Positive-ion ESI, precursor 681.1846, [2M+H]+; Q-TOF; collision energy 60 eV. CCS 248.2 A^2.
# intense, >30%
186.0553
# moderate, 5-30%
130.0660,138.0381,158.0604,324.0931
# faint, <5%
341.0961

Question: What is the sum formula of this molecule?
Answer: C18H16N2O3S
Question: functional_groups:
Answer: amide, benzene ring
Question: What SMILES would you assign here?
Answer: Cc1ccc(-c2ocnc2C(=O)Nc2ccc(S(C)=O)cc2)cc1
